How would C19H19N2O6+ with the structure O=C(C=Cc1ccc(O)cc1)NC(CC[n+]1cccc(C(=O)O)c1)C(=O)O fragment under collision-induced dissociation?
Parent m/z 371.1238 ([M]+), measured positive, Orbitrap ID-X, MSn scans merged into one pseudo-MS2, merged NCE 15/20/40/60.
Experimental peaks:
mz: 65.039; 91.054; 118.065; 119.049; 145.065; 146.060; 147.044; 172.076; 202.086; 248.092; 371.124
Abund: 0.17; 0.26; 0.04; 0.32; 0.02; 0.04; 0.46; 0.10; 0.33; 1.00; 0.07
label: C5H5+; C7H7+; C8H8N+; C8H7O+; -; C9H8NO+; C9H7O2+; C11H10NO+; C12H12NO2+; C13H14NO4+; C19H19N2O6+
